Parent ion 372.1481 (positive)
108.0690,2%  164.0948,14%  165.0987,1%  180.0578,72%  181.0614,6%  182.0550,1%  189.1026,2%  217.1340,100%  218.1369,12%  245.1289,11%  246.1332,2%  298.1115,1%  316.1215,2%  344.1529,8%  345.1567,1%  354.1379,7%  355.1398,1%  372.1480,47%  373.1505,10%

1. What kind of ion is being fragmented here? [M+H]+
2. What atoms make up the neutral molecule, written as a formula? C20H22ClN3O2
3. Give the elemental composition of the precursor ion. C20H23ClN3O2+
4. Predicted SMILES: CCC(=O)Nc1ccc(NC2CCCN(c3ccccc3Cl)C2=O)cc1
5. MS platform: Bruker timsTOF Pro 2
6. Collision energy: 20 eV
7. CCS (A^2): 196.0
